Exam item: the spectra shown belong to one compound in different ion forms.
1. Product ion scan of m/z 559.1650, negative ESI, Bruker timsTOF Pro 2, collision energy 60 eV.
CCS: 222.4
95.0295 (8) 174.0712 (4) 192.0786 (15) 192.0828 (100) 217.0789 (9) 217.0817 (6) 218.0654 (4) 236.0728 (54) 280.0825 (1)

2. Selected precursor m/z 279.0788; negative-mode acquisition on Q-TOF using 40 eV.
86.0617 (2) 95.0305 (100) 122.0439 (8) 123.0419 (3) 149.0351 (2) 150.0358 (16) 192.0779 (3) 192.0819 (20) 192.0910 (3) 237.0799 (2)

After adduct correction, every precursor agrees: 280.0861 from 559.1650 as [2M-H]-; 280.0861 from 279.0788 as [M-H]-.
1. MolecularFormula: C13H13FN2O4
2. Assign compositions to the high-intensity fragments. from the [2M-H]- precursor, 236.0728 C12H11FNO3-, 192.0828 C11H11FNO-, 174.0712 C11H9FN-, 95.0295 C6H4F-
3. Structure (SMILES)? OC(=O)C1CC1C(=O)NC(C(N)=O)c1ccc(F)cc1
4. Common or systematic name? rac-(1R,2R)-2-{[carbamoyl(4-fluorophenyl)methyl]carbamoyl}cyclopropane-1-carboxylic acid
